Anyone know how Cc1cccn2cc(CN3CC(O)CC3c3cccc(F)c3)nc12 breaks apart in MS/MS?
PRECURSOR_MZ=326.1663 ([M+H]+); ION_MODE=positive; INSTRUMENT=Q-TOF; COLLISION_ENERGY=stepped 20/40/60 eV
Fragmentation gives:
strong (>30%): 145.0767 326.1672
medium (5-30%): 92.0500 119.0608
CCS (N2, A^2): 173.8
